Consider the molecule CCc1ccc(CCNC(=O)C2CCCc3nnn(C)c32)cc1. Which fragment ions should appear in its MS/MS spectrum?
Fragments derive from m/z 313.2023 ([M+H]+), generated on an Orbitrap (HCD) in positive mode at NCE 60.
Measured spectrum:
(136.087;100)
(137.095;42)
(105.070;15)
(164.082;12)
(108.081;9)
(67.054;8)
(94.065;5)
(133.101;5)
